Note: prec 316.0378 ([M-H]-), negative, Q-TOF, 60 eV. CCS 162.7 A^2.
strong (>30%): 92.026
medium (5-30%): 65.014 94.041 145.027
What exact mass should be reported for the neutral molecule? 317.0446. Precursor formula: C12H9F3N3O2S-. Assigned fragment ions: 145.027 C7H4F3-; 94.041 C4H4N3-; 92.026 C4H2N3-. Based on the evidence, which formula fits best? C12H10F3N3O2S. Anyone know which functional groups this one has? aniline nitrogen, sulfonamide, benzene ring, trifluoromethyl. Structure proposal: O=S(=O)(Cc1cccc(C(F)(F)F)c1)Nc1cnccn1.
